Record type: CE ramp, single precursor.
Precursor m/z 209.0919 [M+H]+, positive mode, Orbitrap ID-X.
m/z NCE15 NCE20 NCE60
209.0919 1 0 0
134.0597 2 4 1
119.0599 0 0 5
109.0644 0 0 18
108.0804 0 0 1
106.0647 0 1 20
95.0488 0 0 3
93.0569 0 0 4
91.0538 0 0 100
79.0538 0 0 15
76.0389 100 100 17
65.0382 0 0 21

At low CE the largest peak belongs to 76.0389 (C2H6NO2+); by high CE, 91.0538 (C7H7+) is largest.
Q: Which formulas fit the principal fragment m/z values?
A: 106.0647 C7H8N+; 91.0538 C7H7+; 79.0538 C6H7+; 76.0389 C2H6NO2+
Q: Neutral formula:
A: C10H12N2O3
Q: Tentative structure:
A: Cc1cccc(NC(=O)NCC(=O)O)c1
